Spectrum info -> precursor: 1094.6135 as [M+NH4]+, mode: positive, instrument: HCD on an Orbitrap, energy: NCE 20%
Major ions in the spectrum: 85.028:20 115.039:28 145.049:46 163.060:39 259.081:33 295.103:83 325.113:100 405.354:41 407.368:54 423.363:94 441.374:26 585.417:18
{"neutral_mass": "1076.5767", "precursor_ion": "C53H92NO22+", "fragments": "585.417 C36H57O6+, 325.113 C12H21O10+, 295.103 C11H19O9+, 259.081 C11H15O7+, 163.060 C6H11O5+, 145.049 C6H9O4+, 115.039 C5H7O3+, 85.028 C4H5O2+", "formula": "C53H88O22", "rdbe": "10", "class": "Lipids and lipid-like molecules > Prenol lipids > Terpene glycosides", "np_class": "Terpenoids; Triterpenoids; Oleanane triterpenoids", "groups": "alcohol, glycoside", "smiles": "CC1(C)CCC2(COC3OC(CO)C(O)C(O)C3O)C(O)CC3(C)C(=CCC4C5(C)CCC(OC6OC(COC7OC(COC8OCC(O)C(O)C8O)C(O)C(O)C7O)C(O)C(O)C6O)C(C)(C)C5CCC43C)C2C1", "reported_from": "Gymnema sylvestre"}
